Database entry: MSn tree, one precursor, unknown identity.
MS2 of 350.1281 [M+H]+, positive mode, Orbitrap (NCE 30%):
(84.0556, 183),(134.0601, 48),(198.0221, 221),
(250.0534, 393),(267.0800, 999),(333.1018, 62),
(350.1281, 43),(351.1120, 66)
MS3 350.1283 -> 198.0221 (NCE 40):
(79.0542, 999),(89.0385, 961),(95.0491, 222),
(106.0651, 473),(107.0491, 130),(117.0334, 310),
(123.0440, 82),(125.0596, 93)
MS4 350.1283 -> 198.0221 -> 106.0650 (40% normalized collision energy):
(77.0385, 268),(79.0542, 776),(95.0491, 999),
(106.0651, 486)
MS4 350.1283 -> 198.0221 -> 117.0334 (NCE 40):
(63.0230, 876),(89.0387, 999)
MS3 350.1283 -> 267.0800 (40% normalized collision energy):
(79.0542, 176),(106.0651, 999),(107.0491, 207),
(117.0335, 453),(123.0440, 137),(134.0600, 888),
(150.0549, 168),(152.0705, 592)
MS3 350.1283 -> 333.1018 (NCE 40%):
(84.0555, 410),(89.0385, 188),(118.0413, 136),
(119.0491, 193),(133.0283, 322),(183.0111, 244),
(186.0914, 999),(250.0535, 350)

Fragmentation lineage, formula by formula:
C15H20N5O3S+ -(C7H12N4)-> C8H8NO3S+ -(CO3S)-> C7H8N+
C15H20N5O3S+ -(C7H12N4)-> C8H8NO3S+ -(H3NO2S)-> C8H5O+
C15H20N5O3S+ -(C3H5N3)-> C12H15N2O3S+
C15H20N5O3S+ -(H3N)-> C15H17N4O3S+
{"formula": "C15H19N5O3S", "smiles": "Cc1ccc(S(=O)(=O)N2CCCC2c2nncn2C)cc1C(N)=O"}
